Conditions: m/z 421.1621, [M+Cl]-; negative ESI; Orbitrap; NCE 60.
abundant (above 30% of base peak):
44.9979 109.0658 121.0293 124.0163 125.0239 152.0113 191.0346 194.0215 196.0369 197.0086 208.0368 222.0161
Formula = C19H30O8
Smiles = CC1=CC(=O)CC(C)(C)C1C=CC(CO)OC1OC(CO)C(O)C(O)C1O
Reported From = Opuntia ficus-indica
